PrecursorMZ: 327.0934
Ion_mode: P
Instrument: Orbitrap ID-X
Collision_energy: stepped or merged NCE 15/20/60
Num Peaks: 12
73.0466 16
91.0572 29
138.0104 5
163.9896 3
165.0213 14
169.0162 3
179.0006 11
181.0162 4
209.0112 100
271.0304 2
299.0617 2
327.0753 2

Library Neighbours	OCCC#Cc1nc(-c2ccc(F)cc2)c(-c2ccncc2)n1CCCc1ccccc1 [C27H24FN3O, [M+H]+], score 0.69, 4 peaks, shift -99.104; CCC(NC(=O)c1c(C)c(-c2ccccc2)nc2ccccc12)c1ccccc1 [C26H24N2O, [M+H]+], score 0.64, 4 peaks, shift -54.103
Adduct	[M+H]+
Neutral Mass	326.0853
Formula	C14H19ClN2O3Si
Fragments	209.0112 C9H6ClN2O2+, 181.0162 C8H6ClN2O+, 179.0006 C8H4ClN2O+, 165.0213 C8H6ClN2+, 73.0466 C3H9Si+
Smiles	C(=O)(O)c1cnc2c(ccn2COCC[Si](C)(C)C)c1Cl
